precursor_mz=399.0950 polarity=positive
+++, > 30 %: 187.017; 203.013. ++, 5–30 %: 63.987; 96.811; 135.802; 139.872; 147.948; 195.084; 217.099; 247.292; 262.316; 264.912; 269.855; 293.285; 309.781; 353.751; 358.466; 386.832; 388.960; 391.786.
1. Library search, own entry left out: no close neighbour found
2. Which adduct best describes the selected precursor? [M+H]+
3. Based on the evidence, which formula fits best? C13H17F3N4O5S
4. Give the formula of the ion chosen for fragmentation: C13H18F3N4O5S+
5. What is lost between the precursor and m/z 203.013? C7H11F3N2O
6. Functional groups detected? amide; sulfonamide; pyrrolidine; pyrimidine; trifluoromethyl
7. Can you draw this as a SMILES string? Cn1cc(S(=O)(=O)N2CCCC2C(=O)NCC(F)(F)F)c(=O)n(C)c1=O
8. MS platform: Bruker timsTOF Pro 2
9. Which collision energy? 60 eV
10. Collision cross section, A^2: 188.3
